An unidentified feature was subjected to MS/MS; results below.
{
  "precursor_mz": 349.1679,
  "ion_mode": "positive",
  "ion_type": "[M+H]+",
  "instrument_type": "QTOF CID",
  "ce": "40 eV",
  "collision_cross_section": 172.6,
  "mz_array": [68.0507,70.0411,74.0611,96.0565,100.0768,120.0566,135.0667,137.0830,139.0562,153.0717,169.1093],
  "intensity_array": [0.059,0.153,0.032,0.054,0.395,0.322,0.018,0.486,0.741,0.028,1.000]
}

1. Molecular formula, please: C17H21FN4O3
2. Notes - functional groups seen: amide; methoxy; benzene ring; pyrrolidine; aryl fluoride
3. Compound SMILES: COc1ccc(CCC(=O)N2CC(OC)CC2c2ncn[nH]2)cc1F
4. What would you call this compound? 3-(3-fluoro-4-methoxyphenyl)-1-[(2S,4R)-4-methoxy-2-(1H-1,2,4-triazol-5-yl)pyrrolidin-1-yl]propan-1-one
